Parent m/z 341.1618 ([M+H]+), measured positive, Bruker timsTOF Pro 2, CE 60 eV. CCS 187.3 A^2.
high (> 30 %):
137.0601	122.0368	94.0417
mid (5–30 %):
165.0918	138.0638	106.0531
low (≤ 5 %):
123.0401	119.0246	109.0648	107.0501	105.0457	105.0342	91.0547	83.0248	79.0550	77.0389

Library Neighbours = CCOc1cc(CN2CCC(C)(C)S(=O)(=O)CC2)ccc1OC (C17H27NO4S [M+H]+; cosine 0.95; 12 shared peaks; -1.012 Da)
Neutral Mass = 340.1535
Candidate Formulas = C15H21FN4O4 (-0.5 ppm), C15H29FO3S2 (+0.9 ppm), C18H20N4O3 (+2.9 ppm); 48 CHNOPSFCl formulas within 10 ppm
Formula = C18H20N4O3
Smiles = c1cc(CNc2cc(-c3nc(C)no3)ccn2)cc(OCC)c1OC
Name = N-[(3-ethoxy-4-methoxyphenyl)methyl]-4-(3-methyl-1,2,4-oxadiazol-5-yl)pyridin-2-amine
